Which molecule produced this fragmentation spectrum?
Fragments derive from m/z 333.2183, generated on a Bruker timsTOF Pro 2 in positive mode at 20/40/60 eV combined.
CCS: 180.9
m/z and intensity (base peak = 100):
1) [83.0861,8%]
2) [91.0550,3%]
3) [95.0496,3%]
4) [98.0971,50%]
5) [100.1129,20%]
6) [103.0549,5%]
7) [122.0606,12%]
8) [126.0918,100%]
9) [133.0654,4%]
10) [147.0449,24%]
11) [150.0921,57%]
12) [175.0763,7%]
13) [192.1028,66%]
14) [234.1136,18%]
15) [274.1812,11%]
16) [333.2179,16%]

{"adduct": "[M+H]+", "formula": "C19H28N2O3", "rdbe": "7", "name": "N-[1-(2-ethoxyphenyl)-3-(2-methylpiperidin-1-yl)-3-oxopropyl]acetamide", "smiles": "CCOc1ccccc1C(CC(=O)N1CCCCC1C)NC(C)=O"}
